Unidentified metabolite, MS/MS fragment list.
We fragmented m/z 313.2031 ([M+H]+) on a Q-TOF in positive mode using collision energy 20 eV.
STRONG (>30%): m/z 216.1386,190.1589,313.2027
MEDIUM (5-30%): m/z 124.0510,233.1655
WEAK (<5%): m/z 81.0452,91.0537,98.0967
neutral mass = 312.1950
precursor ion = C18H25N4O+
fragments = 233.1655 C14H21N2O+; 216.1386 C14H18NO+; 190.1589 C13H20N+; 124.0510 C5H6N3O+; 81.0452 C4H5N2+
diagnostic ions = 91.0537 = benzyl/tropylium
formula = C18H24N4O
rdbe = 9
groups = urea, benzene ring, piperidine, pyrazole
smiles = CC1(C)CCN(C(=O)NCc2cc[nH]n2)CC1c1ccccc1
